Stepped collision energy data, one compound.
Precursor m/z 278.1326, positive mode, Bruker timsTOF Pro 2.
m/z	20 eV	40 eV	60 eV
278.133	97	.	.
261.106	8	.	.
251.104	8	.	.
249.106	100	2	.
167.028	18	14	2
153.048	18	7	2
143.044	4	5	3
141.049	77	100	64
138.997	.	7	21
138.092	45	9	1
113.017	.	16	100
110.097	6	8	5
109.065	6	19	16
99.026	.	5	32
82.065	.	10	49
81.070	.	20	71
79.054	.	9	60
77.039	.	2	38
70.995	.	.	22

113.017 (C4H5N2S+) becomes the base peak at high energy, while 249.106 (C13H17N2OS+) holds that role at low energy.
Adduct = [M+H]+
Formula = C14H19N3OS
Smiles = O=C(Nc1nc(C2CC2)cs1)C1CC12CCNCC2
Name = N-(4-cyclopropyl-1,3-thiazol-2-yl)-6-azaspiro[2.5]octane-1-carboxamide
